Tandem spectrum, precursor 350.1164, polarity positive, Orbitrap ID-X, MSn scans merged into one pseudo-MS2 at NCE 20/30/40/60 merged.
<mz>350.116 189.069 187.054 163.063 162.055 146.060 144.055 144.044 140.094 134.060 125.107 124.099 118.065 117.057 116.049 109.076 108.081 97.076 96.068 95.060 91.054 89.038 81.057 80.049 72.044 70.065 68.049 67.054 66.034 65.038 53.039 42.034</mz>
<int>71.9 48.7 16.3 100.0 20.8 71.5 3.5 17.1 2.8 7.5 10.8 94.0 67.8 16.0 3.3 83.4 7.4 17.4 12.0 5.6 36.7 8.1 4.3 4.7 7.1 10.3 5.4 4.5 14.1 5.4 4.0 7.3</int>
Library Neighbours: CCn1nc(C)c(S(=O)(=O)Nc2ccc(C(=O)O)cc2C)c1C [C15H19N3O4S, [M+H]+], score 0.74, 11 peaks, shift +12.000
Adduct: [M+H]+
Neutral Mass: 349.1096
Formula: C16H19N3O4S
Fragments: 189.069 C7H13N2O2S+; 163.063 C9H9NO2+; 162.055 C9H8NO2+; 146.060 C9H8NO+; 124.099 C7H12N2+; 118.065 C8H8N+; 109.076 C6H9N2+; 91.054 C7H7+
Diagnostic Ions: 91.054 = benzyl/tropylium
Smiles: CCn1nc(C)c(S(=O)(=O)N2CCc3cc(C(=O)O)ccc32)c1C
Name: 1-[(1-ethyl-3,5-dimethyl-1H-pyrazol-4-yl)sulfonyl]-2,3-dihydro-1H-indole-5-carboxylic acid
